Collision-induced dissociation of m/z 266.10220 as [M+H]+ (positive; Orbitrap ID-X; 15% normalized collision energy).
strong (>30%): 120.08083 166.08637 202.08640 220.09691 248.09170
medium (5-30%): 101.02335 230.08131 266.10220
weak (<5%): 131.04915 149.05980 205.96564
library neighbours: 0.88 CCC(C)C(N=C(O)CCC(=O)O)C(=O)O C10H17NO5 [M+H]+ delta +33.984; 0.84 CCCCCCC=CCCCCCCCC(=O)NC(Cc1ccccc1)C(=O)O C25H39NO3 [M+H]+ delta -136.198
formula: C13H15NO5
class: Carboxylic acids and derivatives / Amino acids, peptides, and analogues
groups: carboxylic acid, amide, benzene ring
smiles: O=C(O)CCC(=O)NC(Cc1ccccc1)C(=O)O
name: Succinic acid L-phenylalanine
